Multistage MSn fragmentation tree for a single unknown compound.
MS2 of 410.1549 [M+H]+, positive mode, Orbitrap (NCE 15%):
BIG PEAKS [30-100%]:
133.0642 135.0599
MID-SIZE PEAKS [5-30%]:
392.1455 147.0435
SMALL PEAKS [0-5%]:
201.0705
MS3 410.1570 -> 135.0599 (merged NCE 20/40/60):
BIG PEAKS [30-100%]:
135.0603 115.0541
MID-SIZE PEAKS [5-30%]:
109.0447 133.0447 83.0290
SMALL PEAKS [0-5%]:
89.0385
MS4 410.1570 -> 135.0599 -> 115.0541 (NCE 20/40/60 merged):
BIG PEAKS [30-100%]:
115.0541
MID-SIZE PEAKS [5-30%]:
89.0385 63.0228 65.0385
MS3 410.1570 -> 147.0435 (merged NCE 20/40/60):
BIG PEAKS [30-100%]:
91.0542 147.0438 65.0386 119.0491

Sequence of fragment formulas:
C24H22F2NO3+ -(C15H14FNO3)-> C9H8F+ -(FH)-> C9H7+
C24H22F2NO3+ -(C15H15F2NO)-> C9H7O2+
Q: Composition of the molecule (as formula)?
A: C24H21F2NO3
Q: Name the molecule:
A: Ezetimibe
Q: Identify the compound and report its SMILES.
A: N1(c2ccc(F)cc2)C(=O)C(CCC(O)c2ccc(F)cc2)C1c1ccc(O)cc1
